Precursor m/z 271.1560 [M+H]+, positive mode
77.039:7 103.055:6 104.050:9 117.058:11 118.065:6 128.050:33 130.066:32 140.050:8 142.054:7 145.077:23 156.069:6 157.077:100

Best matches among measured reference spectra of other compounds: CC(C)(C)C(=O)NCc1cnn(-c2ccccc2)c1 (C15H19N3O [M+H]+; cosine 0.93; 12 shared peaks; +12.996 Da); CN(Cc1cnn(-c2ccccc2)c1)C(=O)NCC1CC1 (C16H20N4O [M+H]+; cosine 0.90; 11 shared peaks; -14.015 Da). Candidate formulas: C12H19FN4O2 (-1.8 ppm), C15H18N4O (+2.5 ppm), C14H23ClN2O (-4.3 ppm), C14H22O5 (+7.4 ppm); 15 CHNOPSFCl formulas within 10 ppm. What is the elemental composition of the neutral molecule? C15H18N4O. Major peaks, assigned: 157.077 C10H9N2+; 145.077 C9H9N2+; 128.050 C9H6N+. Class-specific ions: 77.039 = phenyl. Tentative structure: CN(Cc1cnn(-c2ccccc2)c1)C(=O)NC1CC1. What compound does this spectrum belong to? 3-cyclopropyl-1-methyl-1-[(1-phenyl-1H-pyrazol-4-yl)methyl]urea. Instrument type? Bruker timsTOF Pro 2. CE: 40 eV. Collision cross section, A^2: 168.4.
